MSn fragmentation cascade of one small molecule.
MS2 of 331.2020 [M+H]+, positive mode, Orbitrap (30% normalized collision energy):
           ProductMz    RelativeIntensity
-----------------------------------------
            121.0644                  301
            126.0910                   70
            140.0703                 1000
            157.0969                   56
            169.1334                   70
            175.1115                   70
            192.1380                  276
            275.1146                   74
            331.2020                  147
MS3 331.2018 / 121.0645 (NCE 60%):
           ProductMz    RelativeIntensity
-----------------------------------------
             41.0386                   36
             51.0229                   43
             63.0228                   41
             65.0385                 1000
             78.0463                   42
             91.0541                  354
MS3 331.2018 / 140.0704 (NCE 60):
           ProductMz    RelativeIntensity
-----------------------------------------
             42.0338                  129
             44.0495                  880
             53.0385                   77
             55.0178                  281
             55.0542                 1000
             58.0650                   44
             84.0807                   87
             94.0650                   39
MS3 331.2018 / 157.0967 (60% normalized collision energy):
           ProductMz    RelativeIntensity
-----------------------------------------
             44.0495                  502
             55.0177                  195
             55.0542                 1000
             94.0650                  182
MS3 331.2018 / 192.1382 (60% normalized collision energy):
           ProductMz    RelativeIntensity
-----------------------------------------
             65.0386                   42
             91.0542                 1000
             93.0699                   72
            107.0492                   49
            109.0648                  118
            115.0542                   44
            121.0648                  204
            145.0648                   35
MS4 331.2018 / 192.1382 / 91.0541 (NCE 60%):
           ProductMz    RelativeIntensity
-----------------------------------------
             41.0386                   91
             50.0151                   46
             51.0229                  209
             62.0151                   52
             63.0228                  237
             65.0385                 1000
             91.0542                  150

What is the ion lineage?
C19H27N2O3+, minus C11H18N2O2 gives C8H9O+
C19H27N2O3+, minus C12H17NO gives C7H10NO2+
C19H27N2O3+, minus C12H14O gives C7H13N2O2+
C19H27N2O3+, minus C7H9NO2 gives C12H18NO+, minus C5H11NO gives C7H7+
Q: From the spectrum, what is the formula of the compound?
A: C19H26N2O3
Q: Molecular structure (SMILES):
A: C1(=O)CC(C(=O)N2CCCC2Cc2ccccc2OC)CCN1C
